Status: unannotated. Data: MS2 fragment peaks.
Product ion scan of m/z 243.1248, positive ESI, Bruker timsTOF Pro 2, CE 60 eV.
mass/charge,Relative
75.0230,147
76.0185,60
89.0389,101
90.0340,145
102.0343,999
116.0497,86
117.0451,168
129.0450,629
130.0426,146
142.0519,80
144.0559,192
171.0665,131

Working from [M+H]+: M = 243.1248 - 1.0073 = 242.1175 Da.
Formula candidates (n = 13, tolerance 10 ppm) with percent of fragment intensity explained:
C10H15FN4O2 -1.6 ppm, 21%
C13H14N4O +3.1 ppm, 100%
C11H19N2O2P -3.7 ppm, 21%
Most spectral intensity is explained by C13H14N4O; it sits at +3.1 ppm with RDBE 9.
Fragment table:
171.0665 C9H7N4+, loss of C4H8O
144.0559 C8H6N3+, loss of C5H9NO
129.0450 C8H5N2+, loss of C5H10N2O
102.0343 C7H4N+, loss of C6H11N3O
75.0230 C6H3+, loss of C7H12N4O
Structure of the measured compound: 3-[1-(2-hydroxy-2-methylpropyl)-1H-1,2,4-triazol-5-yl]benzonitrile, C13H14N4O, CC(C)(O)Cn1ncnc1-c1cccc(C#N)c1.
